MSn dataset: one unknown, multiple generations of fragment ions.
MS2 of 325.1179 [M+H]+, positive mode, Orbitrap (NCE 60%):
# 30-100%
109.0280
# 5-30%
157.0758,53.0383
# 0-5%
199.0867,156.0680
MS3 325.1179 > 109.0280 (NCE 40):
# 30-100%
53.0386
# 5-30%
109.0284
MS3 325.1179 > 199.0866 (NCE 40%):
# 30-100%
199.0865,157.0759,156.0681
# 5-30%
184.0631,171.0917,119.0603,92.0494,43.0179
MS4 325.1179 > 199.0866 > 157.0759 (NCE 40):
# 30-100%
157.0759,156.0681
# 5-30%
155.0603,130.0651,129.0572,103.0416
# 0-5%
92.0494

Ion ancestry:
C18H17N2O4+ -(C12H12N2O2)-> C6H5O2+
C18H17N2O4+ -(C6H6O3)-> C12H11N2O+ -(C2H2O)-> C10H9N2+
FORMULA: C18H16N2O4
SMILES: c1(NC(=O)c2ccc(C)o2)ccccc1NC(=O)c1ccc(C)o1
NAME: 5-methyl-N-{2-[(5-methyl-2-furoyl)amino]phenyl}-2-furamide
